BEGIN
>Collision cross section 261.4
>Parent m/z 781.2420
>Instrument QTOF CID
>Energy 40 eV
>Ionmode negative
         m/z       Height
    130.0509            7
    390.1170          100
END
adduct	[2M-H]-
neutral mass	391.1243
formula	C17H20F3NO6
smiles	COc1cc(CCC(=O)N2CCOC(C(=O)O)C2)ccc1OCC(F)(F)F
